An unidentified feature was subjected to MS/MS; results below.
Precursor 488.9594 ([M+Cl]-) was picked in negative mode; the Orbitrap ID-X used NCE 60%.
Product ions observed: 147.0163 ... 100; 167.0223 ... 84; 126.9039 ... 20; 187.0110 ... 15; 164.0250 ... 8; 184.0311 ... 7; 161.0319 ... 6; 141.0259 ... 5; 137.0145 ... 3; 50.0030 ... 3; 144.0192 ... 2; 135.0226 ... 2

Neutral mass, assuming [M+Cl]-: 488.9594 - 34.9694 = 453.9900 Da.
Elemental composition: C14H11F4IN4O, -3.0 ppm, RDBE 9.
Explaining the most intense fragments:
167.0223 C5H3F4N2-, loss of C9H8ClIN2O
161.0319 C6H4F3N2-, loss of C8H7ClFIN2O
147.0163 C5H2F3N2-, loss of C9H9ClFIN2O
141.0259 C6H3F2N2-, loss of C8H8ClF2IN2O
126.9039 I-, loss of C14H11ClF4N4O; iodide
Candidate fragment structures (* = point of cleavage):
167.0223 *n1nc(C(F)F)cc1C(F)F
Hence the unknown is O=C(Cn1nc(C(F)F)cc1C(F)F)NN=Cc1cccc(I)c1, corresponding to C14H11F4IN4O.
